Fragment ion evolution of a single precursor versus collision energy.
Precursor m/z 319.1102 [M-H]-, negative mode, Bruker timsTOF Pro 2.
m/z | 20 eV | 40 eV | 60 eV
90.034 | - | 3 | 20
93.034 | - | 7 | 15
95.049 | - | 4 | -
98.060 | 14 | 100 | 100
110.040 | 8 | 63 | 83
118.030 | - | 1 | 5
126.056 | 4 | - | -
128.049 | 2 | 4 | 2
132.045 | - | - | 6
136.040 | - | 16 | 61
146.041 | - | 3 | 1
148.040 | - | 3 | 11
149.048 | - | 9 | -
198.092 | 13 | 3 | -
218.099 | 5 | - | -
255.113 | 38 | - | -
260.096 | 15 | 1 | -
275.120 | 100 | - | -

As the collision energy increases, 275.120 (C15H16FN2O2-) gives way to 98.060 (C5H8NO-) as the dominant ion.
{"fragments": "275.120 C15H16FN2O2-; 260.096 C14H13FN2O2-; 255.113 C15H15N2O2-; 148.040 C8H6NO2-; 136.040 C7H6NO2-; 110.040 C6H5FN-; 98.060 C5H8NO-; 93.034 C6H5O-", "formula": "C16H17FN2O4", "smiles": "CN(C(=O)C1(C(=O)O)CC1)C1CCN(c2ccccc2F)C1=O"}
